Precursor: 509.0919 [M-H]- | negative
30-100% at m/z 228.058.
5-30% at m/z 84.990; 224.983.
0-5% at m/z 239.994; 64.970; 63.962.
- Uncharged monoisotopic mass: 510.0992
- Formulas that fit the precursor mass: C24H22ClF3N2O3S (0.0 ppm), C19H25ClF5O6P (-1.1 ppm), C25H15ClF4N6 (+1.7 ppm); 294 CHNOPSFCl formulas within 5 ppm
- Which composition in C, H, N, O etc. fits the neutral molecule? C24H22ClF3N2O3S
- Which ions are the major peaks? 228.058 C14H11ClN-; 84.990 CF3O-
- Any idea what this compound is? RTC-5
- Structure, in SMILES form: O=S(=O)(NCCCN1c2ccccc2CCc2ccc(Cl)cc21)c1ccc(OC(F)(F)F)cc1
- Instrument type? Orbitrap ID-X
- Energy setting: 60% (normalized)
